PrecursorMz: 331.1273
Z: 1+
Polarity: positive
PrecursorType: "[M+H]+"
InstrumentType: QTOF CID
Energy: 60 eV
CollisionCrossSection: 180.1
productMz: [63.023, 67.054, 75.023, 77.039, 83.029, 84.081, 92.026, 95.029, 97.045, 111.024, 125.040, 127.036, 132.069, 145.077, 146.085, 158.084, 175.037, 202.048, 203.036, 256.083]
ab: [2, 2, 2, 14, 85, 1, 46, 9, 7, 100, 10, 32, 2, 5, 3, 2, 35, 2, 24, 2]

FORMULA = C15H17F3N2O3
SMILES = N1C(=O)CCCC1CNC(=O)c1cccc(OCC(F)(F)F)c1
